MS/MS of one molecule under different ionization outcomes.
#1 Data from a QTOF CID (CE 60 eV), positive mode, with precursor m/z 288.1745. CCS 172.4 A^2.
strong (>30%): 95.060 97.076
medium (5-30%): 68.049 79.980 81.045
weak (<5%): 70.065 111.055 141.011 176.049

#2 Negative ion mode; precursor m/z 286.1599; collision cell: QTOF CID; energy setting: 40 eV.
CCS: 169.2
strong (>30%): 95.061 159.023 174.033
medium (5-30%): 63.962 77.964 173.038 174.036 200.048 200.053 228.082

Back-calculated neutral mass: 287.1672 from 288.1745 as [M+H]+; 287.1672 from 286.1599 as [M-H]-.
Q: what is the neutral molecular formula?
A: C13H25N3O2S
Q: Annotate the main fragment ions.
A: from the [M+H]+ precursor, 97.076 C5H9N2+; 95.060 C5H7N2+; 81.045 C4H5N2+; 79.980 H2NO2S+; 68.049 C4H6N+
Q: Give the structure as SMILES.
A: n1c(C)c(S(=O)(=O)NC(CCC)CCCC)cn1C
